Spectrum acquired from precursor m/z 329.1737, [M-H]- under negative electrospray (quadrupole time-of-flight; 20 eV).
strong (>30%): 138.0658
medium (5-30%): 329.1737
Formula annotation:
C16H22N6O2
Which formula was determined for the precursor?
C16H21N6O2-
List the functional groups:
amide, pyrrolidine, imidazole
Structural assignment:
Cn1c(C2C(C3CC3)CCN2C(=O)CCc2c[nH]cn2)n[nH]c1=O
